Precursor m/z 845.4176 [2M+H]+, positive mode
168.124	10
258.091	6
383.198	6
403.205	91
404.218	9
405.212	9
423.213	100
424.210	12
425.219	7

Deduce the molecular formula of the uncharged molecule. C20H25F3N6O. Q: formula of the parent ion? C40H51F6N12O2+. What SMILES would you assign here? O=C(NCc1nnc2n1CCCCC2)C1CCN(c2ccc(C(F)(F)F)cn2)CC1. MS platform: Bruker timsTOF Pro 2. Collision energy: 20/40/60 eV combined. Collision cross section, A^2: 263.2.
